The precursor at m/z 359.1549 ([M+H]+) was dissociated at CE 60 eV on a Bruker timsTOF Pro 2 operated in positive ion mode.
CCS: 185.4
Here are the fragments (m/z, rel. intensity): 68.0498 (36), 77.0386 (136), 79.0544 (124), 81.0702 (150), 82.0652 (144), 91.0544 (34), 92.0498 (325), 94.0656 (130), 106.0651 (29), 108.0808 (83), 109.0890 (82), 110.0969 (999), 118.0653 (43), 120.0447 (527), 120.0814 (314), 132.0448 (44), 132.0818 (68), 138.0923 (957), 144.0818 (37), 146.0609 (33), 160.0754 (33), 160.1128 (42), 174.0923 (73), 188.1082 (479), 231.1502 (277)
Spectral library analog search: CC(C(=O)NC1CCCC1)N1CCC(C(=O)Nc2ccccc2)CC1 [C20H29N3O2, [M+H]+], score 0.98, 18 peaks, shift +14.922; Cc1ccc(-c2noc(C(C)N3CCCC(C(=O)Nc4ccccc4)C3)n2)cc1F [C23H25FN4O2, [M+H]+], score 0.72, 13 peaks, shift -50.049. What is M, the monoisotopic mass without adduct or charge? 358.1463. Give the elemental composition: C18H22N4O2S. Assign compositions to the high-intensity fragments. 138.0923 C8H12NO+; 120.0447 C7H6NO+; 110.0969 C7H12N+. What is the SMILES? CC(C(=O)Nc1nccs1)N1CCC(C(=O)Nc2ccccc2)CC1.
